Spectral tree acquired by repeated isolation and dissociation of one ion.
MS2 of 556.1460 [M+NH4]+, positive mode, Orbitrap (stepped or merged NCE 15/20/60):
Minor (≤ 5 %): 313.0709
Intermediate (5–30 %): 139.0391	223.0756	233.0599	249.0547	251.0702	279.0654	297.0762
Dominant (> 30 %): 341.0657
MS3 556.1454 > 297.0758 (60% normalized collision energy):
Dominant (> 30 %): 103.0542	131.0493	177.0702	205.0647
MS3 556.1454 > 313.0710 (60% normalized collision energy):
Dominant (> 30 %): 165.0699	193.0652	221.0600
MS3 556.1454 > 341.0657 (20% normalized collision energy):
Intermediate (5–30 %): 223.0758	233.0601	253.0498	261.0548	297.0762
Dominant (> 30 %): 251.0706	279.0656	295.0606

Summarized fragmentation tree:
C27H26NO12+ -(C10H13NO7)-> C17H13O5+
C27H26NO12+ -(C10H13NO6)-> C17H13O6+
C27H26NO12+ -(C9H13NO5)-> C18H13O7+
Formula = C27H22O12
Smiles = Oc1ccc(C=CC(=O)O)c2c1OC(c1ccc(O)c(O)c1)C2C(=O)OC(Cc1ccc(O)c(O)c1)C(=O)O
